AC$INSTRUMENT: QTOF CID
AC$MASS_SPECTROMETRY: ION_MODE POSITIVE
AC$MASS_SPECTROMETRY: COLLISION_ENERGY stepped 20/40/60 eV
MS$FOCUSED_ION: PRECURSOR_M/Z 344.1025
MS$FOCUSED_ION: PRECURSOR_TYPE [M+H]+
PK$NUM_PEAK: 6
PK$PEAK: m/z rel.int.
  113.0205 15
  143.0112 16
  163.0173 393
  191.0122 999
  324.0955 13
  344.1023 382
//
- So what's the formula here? C15H13F4N3O2
- Ion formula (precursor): C15H14F4N3O2+
- Candidate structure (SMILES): Cc1noc(C2CCN(C(=O)c3cccc(C(F)(F)F)c3F)C2)n1
